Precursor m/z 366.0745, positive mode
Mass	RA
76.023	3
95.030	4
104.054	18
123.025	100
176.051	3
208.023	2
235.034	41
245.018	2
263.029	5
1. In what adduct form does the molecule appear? [M+H]+
2. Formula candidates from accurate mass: C17H20NO2PS2 (-0.2 ppm), C11H19F3NO5PS (-0.4 ppm), C16H16FN3O2S2 (+1.2 ppm), C14H21FNO3PS2 (-3.4 ppm); 132 CHNOPSFCl formulas within 10 ppm
3. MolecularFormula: C16H16FN3O2S2
4. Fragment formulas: 235.034 C11H8FN2OS+, 123.025 C7H4FO+, 104.054 C4H10NS+
5. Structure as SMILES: O=C(Nc1nc(CC(=O)N2CCSCC2)cs1)c1ccccc1F
6. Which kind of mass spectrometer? Bruker timsTOF Pro 2
7. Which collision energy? 40 eV
8. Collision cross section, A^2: 186.1
